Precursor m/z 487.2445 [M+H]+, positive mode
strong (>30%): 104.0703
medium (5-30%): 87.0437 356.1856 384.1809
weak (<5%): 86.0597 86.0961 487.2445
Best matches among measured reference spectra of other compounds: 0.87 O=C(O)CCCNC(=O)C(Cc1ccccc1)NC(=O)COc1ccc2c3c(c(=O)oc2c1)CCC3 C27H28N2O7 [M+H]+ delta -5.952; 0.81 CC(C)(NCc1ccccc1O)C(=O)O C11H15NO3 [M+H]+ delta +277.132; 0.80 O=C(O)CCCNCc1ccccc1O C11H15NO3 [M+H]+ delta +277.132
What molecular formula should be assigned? C26H34N2O7
Major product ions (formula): 384.1809 C22H26NO5+; 356.1856 C21H26NO4+; 104.0703 C4H10NO2+
Which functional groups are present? carboxylic acid, amide, benzene ring
Putative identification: EiM07-17383
Which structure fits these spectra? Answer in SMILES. Cc1c(OCC(=O)NC(CC(C)C)C(=O)NCCCC(=O)O)ccc2c3c(c(=O)oc12)CCCC3
Which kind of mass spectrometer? Orbitrap ID-X
Which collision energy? 20% (normalized)
